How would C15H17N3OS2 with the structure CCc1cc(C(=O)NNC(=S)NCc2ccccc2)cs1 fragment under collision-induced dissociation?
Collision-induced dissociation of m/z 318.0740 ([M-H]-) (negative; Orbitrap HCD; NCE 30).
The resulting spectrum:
Abundant (above 30% of base peak):
169.043
Less abundant (5-30%):
71.978 193.030 284.085
Low abundance (below 5%):
57.009 57.975 210.999
